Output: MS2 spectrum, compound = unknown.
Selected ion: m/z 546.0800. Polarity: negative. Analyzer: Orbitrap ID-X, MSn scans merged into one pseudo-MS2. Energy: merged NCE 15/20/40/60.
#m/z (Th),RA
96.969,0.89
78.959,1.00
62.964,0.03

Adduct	[M-H]-
Neutral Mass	547.0891
Precursor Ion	C23H19F2N5O5PS-
Fragments	96.969 H2O4P-; 78.959 O3P-; 62.964 O2P-
Diagnostic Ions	96.969 = dihydrogen phosphate, 78.959 = metaphosphate
Formula	C23H20F2N5O5PS
Rdbe	16
Class	Phenylpropanes
Groups	nitrile, phosphate, benzene ring, thiazole, aryl fluoride
Name	Fosravuconazole
Smiles	CC(c1nc(-c2ccc(C#N)cc2)cs1)C(Cn1cncn1)(OCOP(=O)(O)O)c1ccc(F)cc1F
